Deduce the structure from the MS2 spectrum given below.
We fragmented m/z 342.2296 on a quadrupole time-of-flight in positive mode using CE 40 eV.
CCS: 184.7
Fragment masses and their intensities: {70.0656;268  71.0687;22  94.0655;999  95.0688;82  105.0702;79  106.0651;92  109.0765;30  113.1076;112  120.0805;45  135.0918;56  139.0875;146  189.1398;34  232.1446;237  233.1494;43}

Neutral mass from [M+H]+: 342.2296 - 1.0073 = 341.2223 Da.
Mass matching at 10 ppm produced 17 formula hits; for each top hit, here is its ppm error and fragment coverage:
C16H28FN5O2 -1.1 ppm, 83%
C19H27N5O +2.2 ppm, 93%
C17H32N3O2P -2.6 ppm, 83%
C16H31N5OS -7.6 ppm, 83%
Best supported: C19H27N5O, mass error +2.2 ppm, RDBE 9.
Product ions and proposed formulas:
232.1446 C13H18N3O+, loss of C6H10N2
139.0875 C7H11N2O+, loss of C12H17N3
135.0918 C8H11N2+, loss of C11H17N3O
113.1076 C6H13N2+, loss of C13H15N3O
106.0651 C7H8N+, loss of C12H20N4O
94.0655 C6H8N+, loss of C13H20N4O
70.0656 C4H8N+, loss of C15H20N4O
Substructure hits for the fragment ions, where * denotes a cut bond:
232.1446 *C(=O)NC1CCN(CCc2ccncc2)CC1
139.0875 *C(=O)NCc1ccn(C)c1
113.1076 *CN1CCC(N*)CC1
106.0651 *CCc1ccncc1
Result: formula C19H27N5O, SMILES Cn1ccc(CNC(=O)NC2CCN(CCc3ccncc3)CC2)c1
